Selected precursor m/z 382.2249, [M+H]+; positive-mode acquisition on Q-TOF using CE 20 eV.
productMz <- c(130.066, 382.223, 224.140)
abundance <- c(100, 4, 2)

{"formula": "C21H27N5O2", "fragments": "130.066 C9H8N+", "smiles": "COCCN1C(=O)CC(CNCc2cccc3cc[nH]c23)C1c1cnn(C)c1"}
